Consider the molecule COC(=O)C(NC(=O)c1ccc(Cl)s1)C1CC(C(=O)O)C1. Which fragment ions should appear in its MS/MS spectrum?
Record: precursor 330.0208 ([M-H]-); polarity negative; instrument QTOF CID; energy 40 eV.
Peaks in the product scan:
ABUNDANT [above 30% of base peak]:
80.9812, 92.9814, 116.9575, 218.0282
LESS ABUNDANT [5-30%]:
105.9763, 107.9922, 108.0459, 110.0614, 136.0401, 174.0388, 189.9977, 225.9740
LOW ABUNDANCE [below 5%]:
94.0304, 124.0411, 146.0073, 162.0014, 168.0667, 190.0319
